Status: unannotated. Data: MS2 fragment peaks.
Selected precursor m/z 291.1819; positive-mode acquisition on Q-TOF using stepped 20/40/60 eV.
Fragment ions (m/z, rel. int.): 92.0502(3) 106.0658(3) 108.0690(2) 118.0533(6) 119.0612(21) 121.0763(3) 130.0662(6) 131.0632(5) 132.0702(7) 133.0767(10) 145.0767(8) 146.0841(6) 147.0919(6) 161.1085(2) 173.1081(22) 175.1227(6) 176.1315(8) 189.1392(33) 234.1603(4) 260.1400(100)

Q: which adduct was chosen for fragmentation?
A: [M+H]+
Q: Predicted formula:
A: C15H22N4O2
Q: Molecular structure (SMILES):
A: C1CCN(c2ccccc2NCC(=O)NC(=O)NC)CC1
